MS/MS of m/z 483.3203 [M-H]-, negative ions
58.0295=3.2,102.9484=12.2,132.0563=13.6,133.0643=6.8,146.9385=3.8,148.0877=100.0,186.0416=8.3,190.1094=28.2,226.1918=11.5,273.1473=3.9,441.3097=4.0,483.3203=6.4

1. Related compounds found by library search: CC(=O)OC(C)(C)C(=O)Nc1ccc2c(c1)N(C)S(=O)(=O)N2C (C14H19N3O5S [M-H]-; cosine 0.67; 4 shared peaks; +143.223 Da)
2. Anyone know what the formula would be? C25H40N8O2
3. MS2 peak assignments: 441.3097 C23H37N8O-; 273.1473 C13H17N6O-; 226.1918 C12H24N3O-; 190.1094 C9H12N5-; 186.0416 C8H4N5O-; 148.0877 C8H10N3-; 133.0643 C7H7N3-; 58.0295 C2H4NO-
4. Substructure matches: amide; lactam; secondary amine; pyrazole
5. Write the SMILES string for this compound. CC(=O)NC1CC(NC(C)(C)C)CCC1N1CCC(Nc2ncnc3cc(C(C)(C)C)nn23)C1=O
6. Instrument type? Orbitrap ID-X
7. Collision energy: NCE 60
